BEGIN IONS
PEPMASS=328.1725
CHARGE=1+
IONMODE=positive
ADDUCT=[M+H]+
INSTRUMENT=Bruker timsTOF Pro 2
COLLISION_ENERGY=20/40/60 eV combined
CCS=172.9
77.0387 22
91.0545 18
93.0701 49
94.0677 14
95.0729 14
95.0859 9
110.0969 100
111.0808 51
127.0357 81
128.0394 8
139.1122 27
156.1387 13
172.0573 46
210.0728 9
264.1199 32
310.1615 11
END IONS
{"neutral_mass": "327.1646", "precursor_ion": "C17H24F2NO3+", "fragments": "264.1199 C15H16F2NO+; 172.0573 C8H8F2NO+; 139.1122 C9H15O+; 127.0357 C7H5F2+; 111.0808 C7H11O+; 110.0969 C7H12N+; 93.0701 C7H9+; 77.0387 C6H5+", "diagnostic_ions": "91.0545 = benzyl/tropylium, 77.0387 = phenyl", "formula": "C17H23F2NO3", "rdbe": "6", "groups": "amide, alcohol, benzene ring, aryl fluoride", "smiles": "O(CC)C1CC(O)(CNC(=O)Cc2c(F)cccc2F)C1(C)C"}
